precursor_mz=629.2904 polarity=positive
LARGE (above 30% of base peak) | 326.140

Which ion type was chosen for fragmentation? [2M+Na]+
What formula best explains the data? C14H25NO4S
Key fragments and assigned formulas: 326.140 C14H25NNaO4S+
Which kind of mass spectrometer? Bruker timsTOF Pro 2
CE: 40 eV
Collision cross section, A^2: 246.0
